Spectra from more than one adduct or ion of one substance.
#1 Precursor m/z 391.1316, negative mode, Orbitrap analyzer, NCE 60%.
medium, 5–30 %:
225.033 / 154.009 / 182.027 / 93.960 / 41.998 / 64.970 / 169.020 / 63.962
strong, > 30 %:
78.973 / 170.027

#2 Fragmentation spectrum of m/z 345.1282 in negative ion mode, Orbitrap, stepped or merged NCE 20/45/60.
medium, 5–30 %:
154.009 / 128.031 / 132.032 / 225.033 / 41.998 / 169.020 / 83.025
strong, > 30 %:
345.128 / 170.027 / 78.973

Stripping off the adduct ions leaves 346.1334 from 391.1316 as [M+HCOO]-; 346.1355 from 345.1282 as [M-H]-.
So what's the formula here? C18H22N2O3S
Determine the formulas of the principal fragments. from the [M+HCOO]- precursor, 225.033 C9H9N2O3S-; 182.027 C8H8NO2S-; 170.027 C7H8NO2S-; 154.009 C7H6O2S-; 78.973 HNO2S-
What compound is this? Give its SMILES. CCC(C(=O)NCCc1ccc(S(N)(=O)=O)cc1)c1ccccc1
